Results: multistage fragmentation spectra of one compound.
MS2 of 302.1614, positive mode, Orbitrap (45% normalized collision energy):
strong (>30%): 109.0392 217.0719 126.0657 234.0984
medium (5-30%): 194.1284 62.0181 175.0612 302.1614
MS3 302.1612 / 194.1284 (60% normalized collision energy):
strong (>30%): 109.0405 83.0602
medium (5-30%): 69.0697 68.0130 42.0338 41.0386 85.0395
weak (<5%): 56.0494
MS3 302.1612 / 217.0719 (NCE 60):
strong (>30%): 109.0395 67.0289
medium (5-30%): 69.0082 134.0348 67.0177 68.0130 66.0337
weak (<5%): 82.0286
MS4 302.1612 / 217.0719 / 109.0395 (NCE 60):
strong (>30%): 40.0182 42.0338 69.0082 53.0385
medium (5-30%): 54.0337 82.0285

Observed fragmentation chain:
C15H20N5O2+, minus C5H4N2O gives C10H16N3O+
C15H20N5O2+, minus C5H11N gives C10H9N4O2+, minus C5H4N2O gives C5H5N2O+
{"adduct": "[M+H]+", "formula": "C15H19N5O2", "smiles": "Cc1cc(=O)nc(-n2ncc(C(=O)NC3CCCC3)c2C)[nH]1"}
